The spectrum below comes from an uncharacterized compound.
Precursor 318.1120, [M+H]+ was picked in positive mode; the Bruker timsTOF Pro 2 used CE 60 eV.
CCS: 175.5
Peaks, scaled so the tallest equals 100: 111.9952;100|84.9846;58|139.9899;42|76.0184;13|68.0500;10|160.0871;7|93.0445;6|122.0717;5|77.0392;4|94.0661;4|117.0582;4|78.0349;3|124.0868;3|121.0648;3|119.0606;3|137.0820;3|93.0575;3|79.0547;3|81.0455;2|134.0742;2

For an [M+H]+ ion, the uncharged species has mass 318.1120 - 1.0073 = 317.1047 Da.
Accurate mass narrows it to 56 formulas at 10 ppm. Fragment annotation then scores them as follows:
C12H19N3O5S +0.6 ppm, 100%
C15H16ClN5O +1.2 ppm, 100%
C14H16N5O2P +1.8 ppm, 100%
C13H15N7OS -3.6 ppm, 100%
C13H20NO6P +6.0 ppm, 100%
Candidates C15H16ClN5O and C12H19N3O5S share identical fragment coverage; final call C15H16ClN5O (+1.2 ppm, RDBE 10).
Peak-by-peak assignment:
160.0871 C9H10N3+, loss of C6H7ClN2O
139.9899 C6H3ClNO+, loss of C9H14N4
122.0717 C6H8N3+, loss of C9H9ClN2O
111.9952 C5H3ClN+, loss of C10H14N4O
93.0445 C5H5N2+, loss of C10H12ClN3O
78.0349 C5H4N+, loss of C10H13ClN4O
76.0184 C5H2N+, loss of C10H15ClN4O
Conclusion: 3-chloro-N-[(4,5-dicyclopropyl-4H-1,2,4-triazol-3-yl)methyl]pyridine-4-carboxamide, C15H16ClN5O, O=C(NCc1nnc(C2CC2)n1C1CC1)c1ccncc1Cl.
